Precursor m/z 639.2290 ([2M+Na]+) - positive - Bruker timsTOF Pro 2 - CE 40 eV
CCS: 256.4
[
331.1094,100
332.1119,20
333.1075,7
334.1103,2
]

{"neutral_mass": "308.1195", "formula": "C15H20N2O3S"}
